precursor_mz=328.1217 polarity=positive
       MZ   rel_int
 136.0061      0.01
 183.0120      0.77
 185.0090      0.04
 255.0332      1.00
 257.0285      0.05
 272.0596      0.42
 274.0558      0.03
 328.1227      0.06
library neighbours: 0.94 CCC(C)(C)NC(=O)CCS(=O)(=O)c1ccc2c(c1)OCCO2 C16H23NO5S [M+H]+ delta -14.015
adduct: [M+H]+
candidate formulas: C15H21NO5S (+1.2 ppm), C15H19ClFN3O2 (-1.7 ppm), C11H14F5N5O (+7.9 ppm), C19H21NS2 (+8.8 ppm), C10H19F2N5O3S (-9.9 ppm); 48 CHNOPSFCl formulas within 10 ppm
formula: C15H21NO5S
fragments: 272.0596 C11H14NO5S+, 255.0332 C11H11O5S+, 183.0120 C8H7O3S+
smiles: CC(C)(C)NC(=O)CCS(=O)(=O)c1ccc2c(c1)OCCO2
instrument: Bruker timsTOF Pro 2
collision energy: 20 eV
ccs: 180.1
